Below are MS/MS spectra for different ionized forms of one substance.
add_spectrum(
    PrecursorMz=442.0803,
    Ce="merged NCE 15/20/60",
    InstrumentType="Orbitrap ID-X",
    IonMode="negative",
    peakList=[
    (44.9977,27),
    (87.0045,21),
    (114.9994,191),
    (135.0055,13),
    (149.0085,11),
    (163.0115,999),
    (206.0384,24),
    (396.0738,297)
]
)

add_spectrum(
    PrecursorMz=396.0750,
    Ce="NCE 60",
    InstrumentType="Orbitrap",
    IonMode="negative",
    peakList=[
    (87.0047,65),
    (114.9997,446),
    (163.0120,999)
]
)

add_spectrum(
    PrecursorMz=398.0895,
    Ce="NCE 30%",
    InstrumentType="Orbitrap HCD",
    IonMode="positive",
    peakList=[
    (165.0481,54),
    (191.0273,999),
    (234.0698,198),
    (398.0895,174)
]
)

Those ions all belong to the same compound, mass 397.0821 from 442.0803 as [M+HCOO]-, 397.0823 from 396.0750 as [M-H]-, 397.0822 from 398.0895 as [M+H]+.
Question: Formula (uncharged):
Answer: C16H14F3N5O2S
Question: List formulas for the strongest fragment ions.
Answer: from the [M+H]+ precursor, 234.0698 C11H12N3OS+; 191.0273 C9H7N2OS+; 165.0481 C8H9N2S+
Question: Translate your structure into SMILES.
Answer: c1(C(F)(F)F)ccc(=O)n(CCNC(=O)c2cc(-c3cccs3)nn2C)n1
